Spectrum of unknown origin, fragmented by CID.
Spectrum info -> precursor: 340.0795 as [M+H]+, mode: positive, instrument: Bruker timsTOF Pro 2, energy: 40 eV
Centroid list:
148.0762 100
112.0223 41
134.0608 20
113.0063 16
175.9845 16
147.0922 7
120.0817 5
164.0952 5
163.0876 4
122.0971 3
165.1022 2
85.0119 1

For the [M+H]+ case the neutral comes to 340.0795 - 1.0073 = 339.0722 Da.
Mass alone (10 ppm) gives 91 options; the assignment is C14H17N3O3S2, error +3.2 ppm, RDBE 8.
Fragment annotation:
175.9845 C5H6NO2S2+, loss of C9H12N2O
164.0952 C9H12N2O+, loss of C5H6NO2S2
148.0762 C9H10NO+, loss of C5H8N2O2S2
147.0922 C9H11N2+, loss of C5H7NO3S2
134.0608 C8H8NO+, loss of C6H10N2O2S2
120.0817 C8H10N+, loss of C6H8N2O3S2
112.0223 C5H6NS+, loss of C9H12N2O3S
Correct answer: CN(C)c1ccc(C(=O)NCc2ccc(S(N)(=O)=O)s2)cc1 with formula C14H17N3O3S2
